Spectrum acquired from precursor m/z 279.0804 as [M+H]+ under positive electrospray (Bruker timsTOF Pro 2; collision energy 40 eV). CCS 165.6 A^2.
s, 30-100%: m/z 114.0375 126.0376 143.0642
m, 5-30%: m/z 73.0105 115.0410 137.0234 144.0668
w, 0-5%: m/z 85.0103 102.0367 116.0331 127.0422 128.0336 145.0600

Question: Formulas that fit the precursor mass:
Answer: C13H14N2O3S (+2.2 ppm), C11H16F2N2S2 (+3.0 ppm), C10H13ClF2N4O (-5.3 ppm), C14H7FN6 (+5.4 ppm), C13H14F4S (-7.6 ppm); 42 CHNOPSFCl formulas within 10 ppm
Question: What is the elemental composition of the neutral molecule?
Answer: C13H14N2O3S
Question: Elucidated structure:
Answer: n1c(C)sc(CNC(=O)c2c(O)cccc2O)c1C
